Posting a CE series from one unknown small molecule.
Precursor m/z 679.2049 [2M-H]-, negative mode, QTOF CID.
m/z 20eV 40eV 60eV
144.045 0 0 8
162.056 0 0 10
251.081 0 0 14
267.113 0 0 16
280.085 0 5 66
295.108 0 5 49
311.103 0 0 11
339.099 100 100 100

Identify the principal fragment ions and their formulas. 339.099 C18H15N2O5-; 311.103 C17H15N2O4-; 295.108 C17H15N2O3-; 267.113 C16H15N2O2-; 251.081 C15H11N2O2-. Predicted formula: C18H16N2O5. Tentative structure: CC1Oc2c(cccc2C(=O)NCc2cccc(C(=O)O)c2)NC1=O.
